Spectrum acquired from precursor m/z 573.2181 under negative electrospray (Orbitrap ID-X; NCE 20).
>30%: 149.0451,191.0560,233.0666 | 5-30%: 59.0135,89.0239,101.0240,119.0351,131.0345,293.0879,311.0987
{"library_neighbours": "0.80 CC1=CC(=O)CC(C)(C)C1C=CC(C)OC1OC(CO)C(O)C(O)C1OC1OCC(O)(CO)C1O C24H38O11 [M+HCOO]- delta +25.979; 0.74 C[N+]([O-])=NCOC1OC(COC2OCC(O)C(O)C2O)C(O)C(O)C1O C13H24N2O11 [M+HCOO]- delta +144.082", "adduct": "[M+HCOO]-", "candidate_formulas": "C25H36O12 (-1.5 ppm), C22H42ClF4O3PS (-3.4 ppm), C17H37FN2O15 (+4.0 ppm), C23H40F3N2O2PS2 (-4.2 ppm), C26H38ClFN2O4S (-4.9 ppm); 194 CHNOPSFCl formulas within 5 ppm", "formula": "C25H36O12", "fragments": "233.0666 C9H13O7-, 191.0560 C7H11O6-, 149.0451 C5H9O5-", "diagnostic_ions": "59.0135 = acetate or sugar cross-ring ion", "smiles": "OC1C(O)C(CO)OC(OC(CCO)CCC=CC#CC#CC=CCO)C1OC1OCC(O)C(O)C1O", "name": "Coreoside b"}
